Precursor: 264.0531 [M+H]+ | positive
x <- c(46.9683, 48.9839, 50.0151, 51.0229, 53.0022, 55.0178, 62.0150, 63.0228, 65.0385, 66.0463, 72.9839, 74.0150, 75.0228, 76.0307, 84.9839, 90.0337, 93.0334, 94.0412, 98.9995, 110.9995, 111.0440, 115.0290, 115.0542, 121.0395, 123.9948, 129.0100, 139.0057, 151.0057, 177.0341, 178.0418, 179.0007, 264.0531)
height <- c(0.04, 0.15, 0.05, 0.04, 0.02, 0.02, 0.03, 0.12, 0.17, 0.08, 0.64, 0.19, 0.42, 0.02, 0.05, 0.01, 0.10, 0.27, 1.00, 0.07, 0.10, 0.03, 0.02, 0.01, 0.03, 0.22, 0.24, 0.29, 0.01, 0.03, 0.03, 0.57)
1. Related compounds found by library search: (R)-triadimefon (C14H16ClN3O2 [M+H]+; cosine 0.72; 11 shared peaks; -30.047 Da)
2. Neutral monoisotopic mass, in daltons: 263.0462
3. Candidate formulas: C7H15F2NO3S2 (-1.2 ppm), C12H10ClN3O2 (-1.3 ppm), C7H7F2N5O4 (-3.0 ppm); 16 CHNOPSFCl formulas within 5 ppm
4. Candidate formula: C12H10ClN3O2
5. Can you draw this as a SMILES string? O=C(O)c1nc(C2CC2)n(-c2ccccc2Cl)n1
6. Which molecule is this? 1-(2-chlorophenyl)-5-cyclopropyl-1H-1,2,4-triazole-3-carboxylic acid
7. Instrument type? Orbitrap ID-X, MSn scans merged into one pseudo-MS2
8. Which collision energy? NCE 20/40/45/60 merged
